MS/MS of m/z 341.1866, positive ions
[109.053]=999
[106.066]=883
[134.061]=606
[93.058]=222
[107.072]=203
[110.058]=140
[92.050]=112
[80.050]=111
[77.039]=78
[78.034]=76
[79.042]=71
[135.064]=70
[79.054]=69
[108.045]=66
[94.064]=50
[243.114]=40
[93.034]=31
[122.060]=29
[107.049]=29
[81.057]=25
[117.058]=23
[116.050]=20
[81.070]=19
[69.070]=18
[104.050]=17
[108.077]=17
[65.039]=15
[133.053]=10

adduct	[M+H]+
formula	C20H24N2O3
diagnostic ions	77.039 = phenyl
smiles	C1COCCC1COc1ccc(NC(=O)CCc2cccnc2)cc1
instrument	Bruker timsTOF Pro 2
collision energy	60 eV
ccs	177.6
